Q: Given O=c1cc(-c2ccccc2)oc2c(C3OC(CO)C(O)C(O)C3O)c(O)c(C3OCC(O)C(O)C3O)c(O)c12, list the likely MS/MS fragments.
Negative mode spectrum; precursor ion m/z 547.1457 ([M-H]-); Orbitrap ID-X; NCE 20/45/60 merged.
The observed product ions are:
    547.145[36] C26H27O13-
    457.114[7] C23H21O10-
    427.104[7] C22H19O9-
    409.093[7] C22H17O8-
    379.082[5] C21H15O7-
    367.082[67] C20H15O7-
    349.071[15] C20H13O6-
    337.071[100] C19H13O6-
    321.076[9] C19H13O5-
    309.076[27] C18H13O5-
    308.068[8] C18H12O5-
    307.060[7] C18H11O5-
    295.060[8] C17H11O5-
    281.081[39] C17H13O4-
    280.073[15] C17H12O4-
    267.065[5] C16H11O4-
